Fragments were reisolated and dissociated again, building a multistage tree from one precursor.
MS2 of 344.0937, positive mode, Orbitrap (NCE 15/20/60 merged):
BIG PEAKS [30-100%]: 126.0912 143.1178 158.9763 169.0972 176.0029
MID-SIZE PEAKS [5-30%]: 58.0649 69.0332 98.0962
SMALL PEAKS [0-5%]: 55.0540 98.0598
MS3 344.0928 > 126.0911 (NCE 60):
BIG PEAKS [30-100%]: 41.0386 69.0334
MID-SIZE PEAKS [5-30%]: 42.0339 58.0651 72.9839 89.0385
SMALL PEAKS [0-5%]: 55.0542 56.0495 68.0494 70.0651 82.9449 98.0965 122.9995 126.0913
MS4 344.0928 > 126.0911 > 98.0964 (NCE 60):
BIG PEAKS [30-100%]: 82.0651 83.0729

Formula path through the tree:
C15H20Cl2N3O2+ -(C8H8Cl2N2O)-> C7H12NO+ -(CO)-> C6H12N+
1. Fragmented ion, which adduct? [M+H]+
2. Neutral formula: C15H19Cl2N3O2
3. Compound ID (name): 1-[(2,3-dichlorophenyl)methyl]-3-[1-(2-oxopyrrolidin-1-yl)propan-2-yl]urea
4. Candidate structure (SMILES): CC(CN1CCCC1=O)NC(=O)NCc1cccc(Cl)c1Cl
